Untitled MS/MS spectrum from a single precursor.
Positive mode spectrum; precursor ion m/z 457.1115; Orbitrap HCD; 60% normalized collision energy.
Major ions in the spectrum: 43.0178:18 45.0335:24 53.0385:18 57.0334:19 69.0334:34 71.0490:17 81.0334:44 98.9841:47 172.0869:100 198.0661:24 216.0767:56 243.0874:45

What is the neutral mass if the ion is [M+H]+? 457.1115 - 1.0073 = 456.1042 Da.
Formula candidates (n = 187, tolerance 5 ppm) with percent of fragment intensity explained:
C20H12N10O4 -0.2 ppm, 89%
C18H20F4O9 -0.3 ppm, 89%
C17H21N4O9P -0.9 ppm, 100%
Alternative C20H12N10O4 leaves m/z 98.9841 unexplained; C17H21N4O9P annotates it as H4O4P+.
C17H21N4O9P is favoured by the fragmentation data (-0.9 ppm; RDBE 10).
Peak-by-peak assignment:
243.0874 C12H11N4O2+, loss of C5H11O7P
98.9841 H4O4P+, loss of C17H18N4O5
81.0334 C5H5O+, loss of C12H17N4O8P
69.0334 C4H5O+, loss of C13H17N4O8P
45.0335 C2H5O+, loss of C15H17N4O8P
The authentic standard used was flavin mononucleotide, C17H21N4O9P, SMILES Cc1cc2nc3c(=O)[nH]c(=O)nc-3n(CC(O)C(O)C(O)COP(=O)(O)O)c2cc1C.
Where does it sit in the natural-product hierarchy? Alkaloids; Pseudoalkaloids; pteridine alkaloids
Occurs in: Homo sapiens
